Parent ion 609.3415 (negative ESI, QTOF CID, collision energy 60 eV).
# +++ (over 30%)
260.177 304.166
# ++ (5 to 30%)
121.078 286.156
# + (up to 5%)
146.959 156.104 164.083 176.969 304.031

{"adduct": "[2M-H]-", "precursor_ion": "C32H45N6O6-", "formula": "C16H23N3O3", "rdbe": "7", "groups": "carboxylic acid, amide, piperidine, pyrazole", "smiles": "C1CCN(C(=O)c2n[nH]c3c2CCCC3)CC1CCC(=O)O", "name": "3-[1-(4,5,6,7-tetrahydro-1H-indazole-3-carbonyl)piperidin-3-yl]propanoic acid"}
